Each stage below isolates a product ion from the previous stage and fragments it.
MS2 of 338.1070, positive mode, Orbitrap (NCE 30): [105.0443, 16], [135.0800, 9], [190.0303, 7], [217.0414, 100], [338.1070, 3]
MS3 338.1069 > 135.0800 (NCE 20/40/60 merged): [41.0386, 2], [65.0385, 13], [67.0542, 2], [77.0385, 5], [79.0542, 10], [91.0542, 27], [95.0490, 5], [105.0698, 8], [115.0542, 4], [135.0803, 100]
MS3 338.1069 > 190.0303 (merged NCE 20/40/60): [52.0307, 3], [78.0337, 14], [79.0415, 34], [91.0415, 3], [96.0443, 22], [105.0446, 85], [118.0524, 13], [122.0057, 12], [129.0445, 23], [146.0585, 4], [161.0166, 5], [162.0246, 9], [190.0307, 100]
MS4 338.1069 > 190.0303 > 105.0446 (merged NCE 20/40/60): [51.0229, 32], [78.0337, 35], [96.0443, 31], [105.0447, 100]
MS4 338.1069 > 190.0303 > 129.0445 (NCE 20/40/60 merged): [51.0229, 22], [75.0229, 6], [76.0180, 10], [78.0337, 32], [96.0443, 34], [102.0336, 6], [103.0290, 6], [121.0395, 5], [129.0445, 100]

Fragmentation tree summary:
C17H16N5OS+ -(C8H5N5S)-> C9H11O+
{"adduct": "[M+H]+", "formula": "C17H15N5OS", "smiles": "Cc1cccc(C)c1OCc1nn2c(-c3ccccn3)nnc2s1"}
